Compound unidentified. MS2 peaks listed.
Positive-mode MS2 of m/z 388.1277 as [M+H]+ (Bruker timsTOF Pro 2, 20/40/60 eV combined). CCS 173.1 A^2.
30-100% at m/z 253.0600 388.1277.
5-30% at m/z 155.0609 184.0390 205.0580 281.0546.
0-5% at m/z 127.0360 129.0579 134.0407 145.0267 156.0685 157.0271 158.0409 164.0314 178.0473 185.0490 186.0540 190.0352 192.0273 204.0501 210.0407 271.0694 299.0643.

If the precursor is [M+H]+, then M = 388.1277 - 1.0073 = 387.1204 Da.
Q: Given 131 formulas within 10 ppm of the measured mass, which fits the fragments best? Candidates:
C15H14FN9O3 +0.2 ppm, 100%
C17H17F4N3O3 -0.5 ppm, 100%
C13H16F3N9S +0.7 ppm, 100%
C20H16F3N3O2 +2.5 ppm, 100%
In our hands C20H16F3N3O2 and C15H14FN9O3 covered the product ions equally; we went with C20H16F3N3O2 (+2.5 ppm, RDBE 13).
Consistent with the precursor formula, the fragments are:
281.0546 C13H8F3N2O2+, loss of C7H9N
253.0600 C12H8F3N2O+, loss of C8H9NO
156.0685 C10H8N2+, loss of C10H9F3NO2
155.0609 C10H7N2+, loss of C10H10F3NO2
145.0267 C7H4F3+, loss of C13H13N3O2
Assign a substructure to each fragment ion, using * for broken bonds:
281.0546 *C(=O)c1nn(-c2ccccc2C(F)(F)F)c(C)cc1=O
253.0600 *c1nn(-c2ccccc2C(F)(F)F)c(C)cc1=O
145.0267 *c1ccccc1C(F)(F)F
Everything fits N,6-dimethyl-4-oxo-N-phenyl-1-[2-(trifluoromethyl)phenyl]-1,4-dihydropyridazine-3-carboxamide, C20H16F3N3O2, SMILES Cc1cc(=O)c(C(=O)N(C)c2ccccc2)nn1-c1ccccc1C(F)(F)F.
